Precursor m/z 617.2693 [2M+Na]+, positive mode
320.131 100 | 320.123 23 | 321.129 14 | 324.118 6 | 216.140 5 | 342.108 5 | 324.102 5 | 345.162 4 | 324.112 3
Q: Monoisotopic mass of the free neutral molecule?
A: 297.1399
Q: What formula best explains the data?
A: C15H23NO3S
Q: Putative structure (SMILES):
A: O=S(=O)(Cc1ccccc1)NCC1(CCO)CCCC1
Q: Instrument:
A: Bruker timsTOF Pro 2
Q: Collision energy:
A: 40 eV
Q: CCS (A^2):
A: 244.4
